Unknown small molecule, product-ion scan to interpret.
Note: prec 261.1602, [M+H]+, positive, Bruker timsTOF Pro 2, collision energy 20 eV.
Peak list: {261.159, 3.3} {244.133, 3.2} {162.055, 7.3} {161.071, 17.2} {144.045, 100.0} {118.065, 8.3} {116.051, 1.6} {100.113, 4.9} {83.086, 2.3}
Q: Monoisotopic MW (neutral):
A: 260.1525
Q: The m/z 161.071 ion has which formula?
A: C9H9N2O+
Q: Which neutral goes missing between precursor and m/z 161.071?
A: C6H12O
Q: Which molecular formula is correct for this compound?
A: C15H20N2O2
Q: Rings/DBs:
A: 7
Q: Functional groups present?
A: amide; alcohol; benzene ring; indole
Q: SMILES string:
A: CC(C)C(C)(CO)NC(=O)c1ccc2[nH]ccc2c1
